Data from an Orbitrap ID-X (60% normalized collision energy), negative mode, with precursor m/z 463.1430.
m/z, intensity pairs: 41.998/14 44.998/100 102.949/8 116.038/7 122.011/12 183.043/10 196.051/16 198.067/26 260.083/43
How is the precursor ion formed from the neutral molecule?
[M+HCOO]-
Possible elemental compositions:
C16H25ClFN6O2P (-0.3 ppm), C14H21F2N8O3P (+1.4 ppm), C23H19FN4O3 (+1.6 ppm), C17H21F3N4O5 (-3.8 ppm), C22H23FO7 (+4.8 ppm); 95 CHNOPSFCl formulas within 5 ppm
Formula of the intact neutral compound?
C23H19FN4O3
Calculated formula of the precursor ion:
C24H20FN4O5-
Peak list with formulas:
198.067 C11H8N3O-; 196.051 C11H6N3O-; 41.998 CNO-
Identify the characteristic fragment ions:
41.998 = cyanate
List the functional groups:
amide; lactam; benzene ring; aryl fluoride; alkyne
Molecular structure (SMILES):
c1(F)ccc(C2C(c3nc(-c4cccc(C(=O)NCC#C)c4)no3)CC(=O)N2C)cc1
